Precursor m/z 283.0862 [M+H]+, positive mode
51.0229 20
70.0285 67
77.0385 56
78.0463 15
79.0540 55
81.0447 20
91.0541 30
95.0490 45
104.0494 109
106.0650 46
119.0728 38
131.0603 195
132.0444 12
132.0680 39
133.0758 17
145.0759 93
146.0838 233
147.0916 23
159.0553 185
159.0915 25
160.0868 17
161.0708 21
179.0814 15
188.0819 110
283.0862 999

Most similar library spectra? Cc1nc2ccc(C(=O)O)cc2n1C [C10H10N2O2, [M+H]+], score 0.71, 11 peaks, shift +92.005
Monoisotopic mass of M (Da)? 282.0787
Give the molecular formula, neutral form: C11H14N4O3S
Enter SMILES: S(N)(=O)(=O)CCNC(=O)c1ccc2cncn2c1C
Instrument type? Orbitrap ID-X, MSn scans merged into one pseudo-MS2
Energy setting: NCE 15/20/40/45/60 merged
